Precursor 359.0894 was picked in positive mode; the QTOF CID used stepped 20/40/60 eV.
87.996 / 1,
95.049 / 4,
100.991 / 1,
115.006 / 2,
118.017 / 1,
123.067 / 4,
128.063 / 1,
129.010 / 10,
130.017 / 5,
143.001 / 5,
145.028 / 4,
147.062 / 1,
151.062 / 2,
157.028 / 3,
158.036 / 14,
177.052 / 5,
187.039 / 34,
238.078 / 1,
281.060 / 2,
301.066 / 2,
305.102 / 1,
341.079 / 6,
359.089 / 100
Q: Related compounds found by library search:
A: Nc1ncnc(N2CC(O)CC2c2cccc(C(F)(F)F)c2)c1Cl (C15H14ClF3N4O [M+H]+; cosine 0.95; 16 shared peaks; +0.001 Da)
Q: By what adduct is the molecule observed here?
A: [M+H]+
Q: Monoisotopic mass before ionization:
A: 358.0808
Q: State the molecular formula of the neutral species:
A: C15H14ClF3N4O
Q: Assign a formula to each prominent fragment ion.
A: 341.079 C15H13ClF3N4+, 187.039 C6H8ClN4O+, 130.017 C4H5ClN3+
Q: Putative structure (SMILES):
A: Nc1ncnc(N2CC(O)CC2c2ccccc2C(F)(F)F)c1Cl
